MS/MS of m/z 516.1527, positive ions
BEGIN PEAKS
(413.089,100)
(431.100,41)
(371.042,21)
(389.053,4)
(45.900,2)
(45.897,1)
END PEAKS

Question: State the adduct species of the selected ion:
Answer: [M+H]+
Question: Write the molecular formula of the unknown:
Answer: C21H24F3N5O5S
Question: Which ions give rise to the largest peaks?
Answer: 413.089 C17H16F3N4O3S+; 371.042 C14H10F3N4O3S+
Question: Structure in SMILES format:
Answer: Cc1[nH]nc(C(F)(F)F)c1Cc1sc2c(c1C(=O)N1CC(C)(O)CO1)c(=O)n(C)c(=O)n2C(C)C
Question: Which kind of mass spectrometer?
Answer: Orbitrap ID-X
Question: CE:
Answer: NCE 30
